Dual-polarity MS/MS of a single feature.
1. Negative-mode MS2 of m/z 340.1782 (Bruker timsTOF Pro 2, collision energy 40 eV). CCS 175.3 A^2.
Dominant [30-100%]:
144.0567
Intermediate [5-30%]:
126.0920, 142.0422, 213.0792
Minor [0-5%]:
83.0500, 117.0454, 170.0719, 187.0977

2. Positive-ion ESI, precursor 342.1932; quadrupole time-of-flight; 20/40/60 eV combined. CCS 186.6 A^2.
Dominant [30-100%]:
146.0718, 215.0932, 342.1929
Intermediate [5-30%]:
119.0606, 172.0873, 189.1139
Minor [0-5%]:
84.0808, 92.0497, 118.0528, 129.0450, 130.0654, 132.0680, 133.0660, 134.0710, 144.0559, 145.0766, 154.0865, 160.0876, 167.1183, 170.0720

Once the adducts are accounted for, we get 341.1855 from 340.1782 as [M-H]-; 341.1859 from 342.1932 as [M+H]+.
What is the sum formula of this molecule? C18H23N5O2. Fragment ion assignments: from the [M-H]- precursor, 213.0792 C11H9N4O-, 144.0567 C8H6N3-, 142.0422 C8H4N3-, 126.0920 C7H12NO-, 117.0454 C7H5N2-. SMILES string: CN1CCCCC(C(=O)NC2CN(c3nc4ccccc4[nH]3)C2)C1=O. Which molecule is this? N-[1-(1H-1,3-benzodiazol-2-yl)azetidin-3-yl]-1-methyl-2-oxoazepane-3-carboxamide.
